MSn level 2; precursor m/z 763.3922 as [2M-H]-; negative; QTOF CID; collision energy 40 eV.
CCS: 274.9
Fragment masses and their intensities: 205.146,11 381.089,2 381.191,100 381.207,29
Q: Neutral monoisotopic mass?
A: 382.2005
Q: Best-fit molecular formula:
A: C21H26N4O3
Q: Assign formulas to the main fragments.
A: 205.146 C11H17N4-
Q: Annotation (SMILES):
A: CC(C)c1ccnc(N2CCN(C(=O)CCc3ccccc3C(=O)O)CC2)n1
Q: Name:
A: 2-(3-oxo-3-{4-[4-(propan-2-yl)pyrimidin-2-yl]piperazin-1-yl}propyl)benzoic acid
